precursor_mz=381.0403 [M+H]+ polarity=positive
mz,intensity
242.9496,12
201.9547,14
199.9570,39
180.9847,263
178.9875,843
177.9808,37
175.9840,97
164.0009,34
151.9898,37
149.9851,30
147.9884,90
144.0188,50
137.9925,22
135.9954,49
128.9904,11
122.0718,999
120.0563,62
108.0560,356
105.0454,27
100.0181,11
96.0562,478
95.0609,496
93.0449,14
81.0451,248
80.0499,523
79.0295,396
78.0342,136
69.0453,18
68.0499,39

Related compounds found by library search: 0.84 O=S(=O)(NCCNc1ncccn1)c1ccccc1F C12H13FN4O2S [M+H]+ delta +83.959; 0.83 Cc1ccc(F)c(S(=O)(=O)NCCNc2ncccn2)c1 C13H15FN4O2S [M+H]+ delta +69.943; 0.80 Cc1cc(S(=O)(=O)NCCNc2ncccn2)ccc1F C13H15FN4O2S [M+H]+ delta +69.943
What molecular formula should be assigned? C13H12ClF3N4O2S
Which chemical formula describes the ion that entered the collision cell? C13H13ClF3N4O2S+
Peak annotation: 199.9570 C7H3ClNO2S+; 178.9875 C7H3ClF3+; 122.0718 C6H8N3+; 108.0560 C5H6N3+; 96.0562 C4H6N3+; 81.0451 C4H5N2+; 79.0295 C4H3N2+
Annotated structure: O=S(=O)(NCCNc1ncccn1)c1ccc(Cl)cc1C(F)(F)F
Instrument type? Bruker timsTOF Pro 2
Collision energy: 60 eV
Collision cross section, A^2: 174.2
